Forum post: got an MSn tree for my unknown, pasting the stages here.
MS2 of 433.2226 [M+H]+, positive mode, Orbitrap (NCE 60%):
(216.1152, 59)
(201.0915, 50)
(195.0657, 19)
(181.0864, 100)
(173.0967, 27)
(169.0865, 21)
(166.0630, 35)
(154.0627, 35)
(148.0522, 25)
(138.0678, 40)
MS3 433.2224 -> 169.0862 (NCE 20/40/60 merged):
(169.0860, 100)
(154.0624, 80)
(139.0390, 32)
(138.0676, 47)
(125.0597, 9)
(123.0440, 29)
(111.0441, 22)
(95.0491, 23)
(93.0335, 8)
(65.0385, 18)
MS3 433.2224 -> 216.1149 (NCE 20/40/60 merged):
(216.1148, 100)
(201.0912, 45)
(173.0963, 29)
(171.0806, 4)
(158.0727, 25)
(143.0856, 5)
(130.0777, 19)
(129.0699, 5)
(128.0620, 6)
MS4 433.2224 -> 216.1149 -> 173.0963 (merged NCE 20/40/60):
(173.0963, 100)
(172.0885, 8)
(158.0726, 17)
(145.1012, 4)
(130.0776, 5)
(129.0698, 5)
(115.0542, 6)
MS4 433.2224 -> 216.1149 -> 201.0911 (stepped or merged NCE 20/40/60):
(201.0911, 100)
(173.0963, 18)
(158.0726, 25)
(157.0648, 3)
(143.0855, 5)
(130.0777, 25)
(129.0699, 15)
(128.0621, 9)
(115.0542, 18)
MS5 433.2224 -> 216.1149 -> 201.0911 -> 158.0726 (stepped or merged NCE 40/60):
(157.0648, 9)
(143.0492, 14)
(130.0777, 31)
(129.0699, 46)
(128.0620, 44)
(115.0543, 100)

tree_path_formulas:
C24H33O7+ -(C15H20O4)-> C9H13O3+
C24H33O7+ -(C10H17O5)-> C14H16O2+ -(C2H3O)-> C12H13O+
C24H33O7+ -(C10H17O5)-> C14H16O2+ -(CH3)-> C13H13O2+ -(C2H3O)-> C11H10O+
Formula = C24H32O7
Class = Furanoid lignans / Tetrahydrofuran lignans
Np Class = Shikimates and Phenylpropanoids / Lignans / Furanoid lignans
Smiles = COc1cc(C2OC(c3cc(OC)c(OC)c(OC)c3)C(C)C2C)cc(OC)c1OC
Name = (2R,3R,4R,5R)-3,4-dimethyl-2,5-bis(3,4,5-trimethoxyphenyl)oxolane
